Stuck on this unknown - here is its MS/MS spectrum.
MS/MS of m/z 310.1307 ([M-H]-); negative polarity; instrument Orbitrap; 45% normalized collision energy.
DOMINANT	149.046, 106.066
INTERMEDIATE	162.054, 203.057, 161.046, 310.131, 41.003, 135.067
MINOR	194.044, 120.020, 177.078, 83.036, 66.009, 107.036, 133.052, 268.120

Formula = C16H17N5O2
Groups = amide, benzene ring, pyrimidine
Smiles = Cc1ccc(NC(=O)CCc2c(C)nc3nc[nH]n3c2=O)cc1
